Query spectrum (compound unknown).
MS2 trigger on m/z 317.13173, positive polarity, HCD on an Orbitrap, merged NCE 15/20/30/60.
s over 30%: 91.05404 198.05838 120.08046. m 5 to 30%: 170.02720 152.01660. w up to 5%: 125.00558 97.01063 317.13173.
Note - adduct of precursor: [M+H]+
What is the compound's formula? C17H20N2O2S
Best-matching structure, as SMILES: CCOC(=O)c1c(N)sc2c1CCN(Cc1ccccc1)C2
Name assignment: Tinoridine
